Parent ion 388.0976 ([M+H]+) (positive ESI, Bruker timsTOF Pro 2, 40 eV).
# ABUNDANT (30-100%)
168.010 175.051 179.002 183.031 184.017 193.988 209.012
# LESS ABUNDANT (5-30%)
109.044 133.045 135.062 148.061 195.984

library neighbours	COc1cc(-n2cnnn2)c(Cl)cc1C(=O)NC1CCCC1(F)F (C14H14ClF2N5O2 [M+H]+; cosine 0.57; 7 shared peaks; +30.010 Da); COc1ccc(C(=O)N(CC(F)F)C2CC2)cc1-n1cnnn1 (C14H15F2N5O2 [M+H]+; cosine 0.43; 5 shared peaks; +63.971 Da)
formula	C18H15ClFN5O2
fragments	184.017 C8H7ClNO2+, 183.031 C9H3N4O+, 109.044 C7H6F+
name	5-chloro-N-[2-(3-fluorophenyl)cyclopropyl]-2-methoxy-4-(1H-1,2,3,4-tetrazol-1-yl)benzamide
smiles	N(C(=O)c1cc(Cl)c(-n2cnnn2)cc1OC)C1CC1c1cccc(F)c1
